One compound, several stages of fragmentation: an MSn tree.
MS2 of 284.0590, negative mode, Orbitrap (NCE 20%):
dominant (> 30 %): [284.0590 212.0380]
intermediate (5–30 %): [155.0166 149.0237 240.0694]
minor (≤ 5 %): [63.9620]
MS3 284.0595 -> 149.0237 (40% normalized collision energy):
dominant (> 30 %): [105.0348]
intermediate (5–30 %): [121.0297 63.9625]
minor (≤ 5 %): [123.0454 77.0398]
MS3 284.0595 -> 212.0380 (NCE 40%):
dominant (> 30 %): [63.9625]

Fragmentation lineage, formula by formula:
C12H14NO5S- -(C3H4O2)-> C9H10NO3S-
Q: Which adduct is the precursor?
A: [M-H]-
Q: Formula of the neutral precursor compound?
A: C12H15NO5S
Q: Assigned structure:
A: O=C(O)c1cccc(CS(=O)(=O)N2CCC(O)C2)c1
